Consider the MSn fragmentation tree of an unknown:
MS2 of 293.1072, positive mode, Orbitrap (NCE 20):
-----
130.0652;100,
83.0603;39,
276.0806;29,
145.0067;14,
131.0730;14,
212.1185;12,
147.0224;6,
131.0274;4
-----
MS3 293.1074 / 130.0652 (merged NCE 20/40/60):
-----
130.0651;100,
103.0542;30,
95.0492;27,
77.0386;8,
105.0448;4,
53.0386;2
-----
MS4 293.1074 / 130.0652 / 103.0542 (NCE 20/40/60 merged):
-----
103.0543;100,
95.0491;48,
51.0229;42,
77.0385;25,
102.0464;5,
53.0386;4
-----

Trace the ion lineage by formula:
C13H17N4O2S+, minus C4H9N3O2S gives C9H8N+, minus CHN gives C8H7+
{"adduct": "[M+H]+", "formula": "C13H16N4O2S", "smiles": "Cn1cnc(S(=O)(=O)NC2Cc3ccccc3C2N)c1"}
